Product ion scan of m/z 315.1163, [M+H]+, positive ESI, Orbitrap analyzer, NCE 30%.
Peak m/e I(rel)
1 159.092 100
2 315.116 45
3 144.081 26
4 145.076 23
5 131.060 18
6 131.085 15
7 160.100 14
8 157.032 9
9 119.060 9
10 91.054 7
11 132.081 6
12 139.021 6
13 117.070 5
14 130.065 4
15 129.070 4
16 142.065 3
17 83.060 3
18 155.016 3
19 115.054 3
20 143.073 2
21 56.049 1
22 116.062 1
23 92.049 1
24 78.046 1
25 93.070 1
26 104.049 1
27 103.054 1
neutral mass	314.1089
precursor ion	C17H19N2O2S+
fragments	160.100 C10H12N2+; 159.092 C10H11N2+; 145.076 C9H9N2+; 144.081 C10H10N+; 131.060 C8H7N2+
formula	C17H18N2O2S
rdbe	10
groups	sulfonamide, benzene ring
smiles	Cc1ccc(S(=O)(=O)NN=C(c2ccccc2)C2CC2)cc1
